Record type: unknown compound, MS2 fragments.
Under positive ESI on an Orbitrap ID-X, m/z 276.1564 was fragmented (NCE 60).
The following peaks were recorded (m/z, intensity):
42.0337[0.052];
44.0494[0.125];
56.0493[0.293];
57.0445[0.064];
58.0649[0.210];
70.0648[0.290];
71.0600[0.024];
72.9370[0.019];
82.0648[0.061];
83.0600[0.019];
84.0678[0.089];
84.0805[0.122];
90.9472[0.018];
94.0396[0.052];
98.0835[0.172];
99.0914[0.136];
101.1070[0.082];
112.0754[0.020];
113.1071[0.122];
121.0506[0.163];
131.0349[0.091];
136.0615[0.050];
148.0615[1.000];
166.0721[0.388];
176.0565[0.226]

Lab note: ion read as [M+H]+, so M = 276.1564 - 1.0073 = 275.1491 Da.
A 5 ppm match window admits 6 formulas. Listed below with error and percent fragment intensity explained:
C12H25N3S2 +0.5 ppm, 48%
C12H17N7O -1.2 ppm, 99%
C17H19F2N +2.1 ppm, 30%
C7H17F4N7 +3.5 ppm, 46%
C11H21N3O5 +3.6 ppm, 48%
Annotation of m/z 148.0615 as C6H6N5+ requires C12H17N7O; C12H25N3S2 cannot supply it.
Scoring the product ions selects C12H17N7O (mass error -1.2 ppm, RDBE 8).
Can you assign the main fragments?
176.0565 C7H6N5O+, loss of C5H12N2
148.0615 C6H6N5+, loss of C6H12N2O
121.0506 C5H5N4+, loss of C7H13N3O
99.0914 C5H11N2+, loss of C7H7N5O
98.0835 C5H10N2+, loss of C7H8N5O
70.0648 C4H8N+, loss of C8H10N6O
58.0649 C3H8N+, loss of C9H10N6O
56.0493 C3H6N+, loss of C9H12N6O
44.0494 C2H6N+, loss of C10H12N6O
Everything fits CC1CNCCN1C(=O)Cn1cnc2c(N)ncnc21, a C12H17N7O molecule.
FYI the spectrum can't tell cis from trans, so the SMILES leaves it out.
